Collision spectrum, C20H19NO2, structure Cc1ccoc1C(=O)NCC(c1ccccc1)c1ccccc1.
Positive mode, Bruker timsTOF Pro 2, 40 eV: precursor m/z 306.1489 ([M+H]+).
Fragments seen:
abundant [30-100%]: 166.0780 165.0707 109.0289 103.0547 | less abundant [5-30%]: 181.1020 179.0862 153.0703
Collision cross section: 172.3
